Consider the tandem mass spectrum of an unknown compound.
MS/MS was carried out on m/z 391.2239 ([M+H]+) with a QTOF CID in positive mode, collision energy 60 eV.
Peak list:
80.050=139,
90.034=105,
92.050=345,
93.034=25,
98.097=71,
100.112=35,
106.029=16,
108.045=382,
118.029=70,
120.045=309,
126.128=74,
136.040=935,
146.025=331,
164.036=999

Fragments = 164.036 C8H6NO3+; 136.040 C7H6NO2+; 108.045 C6H6NO+
Formula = C21H30N2O5
Rdbe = 8
Smiles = O(C(=O)c1cccc(NC(=O)OC(C)(C)C)c1)C(C)C(=O)N1CCC(C)CC1
